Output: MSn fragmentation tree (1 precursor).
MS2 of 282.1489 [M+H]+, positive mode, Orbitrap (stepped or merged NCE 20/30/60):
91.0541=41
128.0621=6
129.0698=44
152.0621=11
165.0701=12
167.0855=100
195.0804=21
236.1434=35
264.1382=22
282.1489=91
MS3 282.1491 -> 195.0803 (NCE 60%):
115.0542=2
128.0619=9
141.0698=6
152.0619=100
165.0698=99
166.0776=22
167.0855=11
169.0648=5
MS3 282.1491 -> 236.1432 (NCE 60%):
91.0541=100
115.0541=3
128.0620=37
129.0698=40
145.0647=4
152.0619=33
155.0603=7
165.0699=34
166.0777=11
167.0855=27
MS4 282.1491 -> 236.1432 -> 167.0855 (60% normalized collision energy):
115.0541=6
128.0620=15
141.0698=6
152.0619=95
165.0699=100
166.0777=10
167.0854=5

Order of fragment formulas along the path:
C18H20NO2+ -(C4H9NO)-> C14H11O+
C18H20NO2+ -(CH2O2)-> C17H18N+ -(C4H7N)-> C13H11+
Write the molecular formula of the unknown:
C18H19NO2
Top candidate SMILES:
O=C(O)C(c1ccccc1)(c1ccccc1)C1CCNC1
